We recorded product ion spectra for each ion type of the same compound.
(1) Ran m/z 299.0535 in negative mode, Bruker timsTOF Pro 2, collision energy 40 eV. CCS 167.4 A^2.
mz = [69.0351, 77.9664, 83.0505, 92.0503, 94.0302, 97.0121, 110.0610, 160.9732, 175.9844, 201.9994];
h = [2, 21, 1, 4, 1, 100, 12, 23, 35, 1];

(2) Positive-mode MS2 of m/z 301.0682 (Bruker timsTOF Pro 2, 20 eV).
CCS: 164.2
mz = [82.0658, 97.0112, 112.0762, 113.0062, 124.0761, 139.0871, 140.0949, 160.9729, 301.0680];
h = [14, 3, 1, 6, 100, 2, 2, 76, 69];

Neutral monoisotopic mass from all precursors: 300.0608 from 299.0535 as [M-H]-; 300.0609 from 301.0682 as [M+H]+.
Formula: C12H16N2O3S2
Fragments: from the [M+H]+ precursor, 160.9729 C5H5O2S2+; 124.0761 C7H10NO+; 97.0112 C5H5S+; 82.0658 C5H8N+
Smiles: Cc1ccc(S(=O)(=O)NCCc2c(C)noc2C)s1
